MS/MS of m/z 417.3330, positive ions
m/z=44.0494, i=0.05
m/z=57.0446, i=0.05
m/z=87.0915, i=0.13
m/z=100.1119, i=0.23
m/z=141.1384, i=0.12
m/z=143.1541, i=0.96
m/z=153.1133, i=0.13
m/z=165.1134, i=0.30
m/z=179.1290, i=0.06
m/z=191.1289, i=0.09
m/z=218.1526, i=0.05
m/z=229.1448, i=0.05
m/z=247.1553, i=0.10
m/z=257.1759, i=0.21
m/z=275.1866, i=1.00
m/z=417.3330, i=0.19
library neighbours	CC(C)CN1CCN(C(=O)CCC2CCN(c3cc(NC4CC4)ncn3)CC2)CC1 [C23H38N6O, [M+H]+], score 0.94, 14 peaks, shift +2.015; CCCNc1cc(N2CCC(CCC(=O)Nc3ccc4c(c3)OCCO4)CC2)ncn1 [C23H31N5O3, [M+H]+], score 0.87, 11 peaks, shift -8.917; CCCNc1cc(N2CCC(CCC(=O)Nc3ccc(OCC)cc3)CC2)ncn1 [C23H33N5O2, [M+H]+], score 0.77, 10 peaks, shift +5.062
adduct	[M+H]+
neutral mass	416.3264
candidate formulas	C23H40N6O (-1.5 ppm), C18H40F4N6 (+1.6 ppm), C20H41FN6O2 (-4.3 ppm), C23H45FN2OS (+4.9 ppm); 9 CHNOPSFCl formulas within 5 ppm
formula	C23H40N6O
fragments	275.1866 C15H23N4O+; 257.1759 C15H21N4+; 165.1134 C8H13N4+; 153.1133 C7H13N4+; 143.1541 C8H19N2+; 141.1384 C8H17N2+; 100.1119 C6H14N+; 87.0915 C4H11N2+
smiles	CCCCN1CCN(C(=O)CCC2CCN(c3cc(NCCC)ncn3)CC2)CC1
name	1-(4-BUTYLPIPERAZIN-1-YL)-3-{1-[6-(PROPYLAMINO)PYRIMIDIN-4-YL]PIPERIDIN-4-YL}PROPAN-1-ONE
instrument	Orbitrap ID-X
collision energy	60% (normalized)
